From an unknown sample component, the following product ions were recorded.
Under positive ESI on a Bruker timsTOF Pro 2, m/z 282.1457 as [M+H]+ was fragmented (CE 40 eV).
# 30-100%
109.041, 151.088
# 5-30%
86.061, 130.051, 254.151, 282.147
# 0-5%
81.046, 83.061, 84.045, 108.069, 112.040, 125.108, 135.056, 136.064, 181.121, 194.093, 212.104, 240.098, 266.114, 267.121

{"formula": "C13H19N3O4", "smiles": "CC(C)c1cc(C(=O)N2CCOC(C(=O)O)C2)n(C)n1", "name": "4-[1-methyl-3-(propan-2-yl)-1H-pyrazole-5-carbonyl]morpholine-2-carboxylic acid"}
